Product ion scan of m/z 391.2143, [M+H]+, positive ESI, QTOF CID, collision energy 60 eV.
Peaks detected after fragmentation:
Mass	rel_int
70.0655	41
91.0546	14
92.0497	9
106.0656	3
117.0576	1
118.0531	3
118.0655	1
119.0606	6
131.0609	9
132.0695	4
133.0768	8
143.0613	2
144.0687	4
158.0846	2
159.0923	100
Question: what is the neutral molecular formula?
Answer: C23H26N4O2
Question: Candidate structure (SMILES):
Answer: c1cccc(CC(=O)N2CCCC2C(=O)NC(C)c2nc3ccccc3n2C)c1
